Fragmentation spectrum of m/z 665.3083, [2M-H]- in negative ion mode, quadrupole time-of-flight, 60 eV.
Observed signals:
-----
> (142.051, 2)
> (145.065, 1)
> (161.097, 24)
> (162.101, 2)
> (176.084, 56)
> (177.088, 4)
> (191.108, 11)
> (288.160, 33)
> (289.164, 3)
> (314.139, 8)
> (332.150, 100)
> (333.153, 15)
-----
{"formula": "C18H23NO5", "smiles": "COc1ccc(C2(CNC(=O)C3CC3C(=O)O)CCOCC2)cc1"}
